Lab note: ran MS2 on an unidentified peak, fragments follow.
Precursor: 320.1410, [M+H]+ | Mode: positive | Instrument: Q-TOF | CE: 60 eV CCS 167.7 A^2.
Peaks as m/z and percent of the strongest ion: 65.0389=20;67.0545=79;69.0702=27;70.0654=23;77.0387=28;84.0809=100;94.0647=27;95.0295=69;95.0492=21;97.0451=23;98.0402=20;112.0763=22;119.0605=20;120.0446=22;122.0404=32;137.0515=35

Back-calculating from [M+H]+, 320.1410 - 1.0073 yields a neutral mass of 319.1337 Da.
Mass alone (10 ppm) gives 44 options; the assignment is C16H18FN3O3, error +1.6 ppm, RDBE 9.
Fragment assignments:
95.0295 C6H4F+, loss of C10H15N3O3
94.0647 C6H8N+, loss of C10H11FN2O3
84.0809 C5H10N+, loss of C11H9FN2O3
77.0387 C6H5+, loss of C10H14FN3O3; phenyl
70.0654 C4H8N+, loss of C12H11FN2O3
69.0702 C5H9+, loss of C11H10FN3O3
67.0545 C5H7+, loss of C11H12FN3O3
Substructure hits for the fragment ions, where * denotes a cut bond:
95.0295 *c1ccccc1F
77.0387 *c1ccccc1*
Compound: 7-({3-[(2-fluorophenoxy)methyl]-1,2,4-oxadiazol-5-yl}methyl)azepan-2-one. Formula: C16H18FN3O3. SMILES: O=C1CCCCC(Cc2nc(COc3ccccc3F)no2)N1.
